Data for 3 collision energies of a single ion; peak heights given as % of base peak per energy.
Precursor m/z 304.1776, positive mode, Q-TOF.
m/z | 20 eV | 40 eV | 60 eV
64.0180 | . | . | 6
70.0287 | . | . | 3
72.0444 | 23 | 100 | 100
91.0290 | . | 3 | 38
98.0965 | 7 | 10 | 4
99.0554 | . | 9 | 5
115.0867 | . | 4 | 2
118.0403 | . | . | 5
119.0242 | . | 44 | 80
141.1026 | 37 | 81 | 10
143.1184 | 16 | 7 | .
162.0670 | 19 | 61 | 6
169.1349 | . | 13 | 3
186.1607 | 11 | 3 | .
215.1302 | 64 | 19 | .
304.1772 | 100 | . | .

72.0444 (C3H6NO+) becomes the base peak at high energy, while 304.1772 (C15H22N5O2+) holds that role at low energy.
adduct: [M+H]+
fragments: 215.1302 C12H15N4+, 186.1607 C9H20N3O+, 169.1349 C9H17N2O+, 162.0670 C8H8N3O+, 143.1184 C7H15N2O+, 141.1026 C7H13N2O+, 119.0242 C6H3N2O+, 98.0965 C6H12N+
formula: C15H21N5O2
smiles: CN(C)C(=O)N1CCN(C(=O)c2cc(C#N)c[nH]2)C(C)(C)C1
